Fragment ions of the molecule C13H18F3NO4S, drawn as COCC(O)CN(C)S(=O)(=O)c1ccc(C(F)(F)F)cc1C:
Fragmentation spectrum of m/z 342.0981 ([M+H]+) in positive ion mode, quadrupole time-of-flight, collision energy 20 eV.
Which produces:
m=159.042;h=78 C8H6F3+|m=187.048;h=44|
m=223.004;h=232 C8H6F3O2S+|m=266.046;h=1000 C10H11F3NO2S+|
m=292.062;h=27 C12H13F3NO2S+|m=310.073;h=92 C12H15F3NO3S+|
m=324.088;h=43 C13H17F3NO3S+|m=342.098;h=46 C13H19F3NO4S+
